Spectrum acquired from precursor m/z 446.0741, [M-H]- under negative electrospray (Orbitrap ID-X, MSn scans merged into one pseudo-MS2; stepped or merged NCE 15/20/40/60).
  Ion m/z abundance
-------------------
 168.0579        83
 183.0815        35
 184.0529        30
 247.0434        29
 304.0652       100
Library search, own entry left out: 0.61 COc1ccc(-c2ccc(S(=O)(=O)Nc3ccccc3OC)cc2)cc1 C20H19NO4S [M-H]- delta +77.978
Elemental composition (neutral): C21H21NO6S2
Assign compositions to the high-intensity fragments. 247.0434 C13H11O3S-, 183.0815 C13H11O-, 168.0579 C12H8O-
Top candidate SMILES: c1ccoc1CS(=O)(=O)C1CN(S(=O)(=O)c2ccc(-c3ccc(OC)cc3)cc2)C1
